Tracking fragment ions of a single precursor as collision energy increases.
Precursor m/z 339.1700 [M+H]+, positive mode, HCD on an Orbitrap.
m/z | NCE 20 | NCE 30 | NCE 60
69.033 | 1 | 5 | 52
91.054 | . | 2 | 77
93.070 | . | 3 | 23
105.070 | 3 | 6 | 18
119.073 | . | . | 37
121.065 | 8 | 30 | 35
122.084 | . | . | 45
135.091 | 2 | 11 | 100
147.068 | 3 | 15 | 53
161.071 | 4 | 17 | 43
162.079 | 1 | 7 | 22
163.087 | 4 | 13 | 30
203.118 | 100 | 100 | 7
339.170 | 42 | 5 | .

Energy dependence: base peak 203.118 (C12H15N2O+) at low CE -> 135.091 (C8H11N2+) at high CE.
Question: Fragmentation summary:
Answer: 203.118 C12H15N2O+; 163.087 C9H11N2O+; 162.079 C9H10N2O+; 161.071 C9H9N2O+; 147.068 C9H9NO+; 135.091 C8H11N2+; 122.084 C7H10N2+; 121.065 C8H9O+
Question: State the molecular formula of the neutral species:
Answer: C20H22N2O3
Question: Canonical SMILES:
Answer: Cc1ccc(NC(=O)COc2ccccc2C)cc1NC(=O)C1CC1
Question: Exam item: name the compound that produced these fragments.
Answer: N-(2-methyl-5-{[(2-methylphenoxy)acetyl]amino}phenyl)cyclopropanecarboxamide
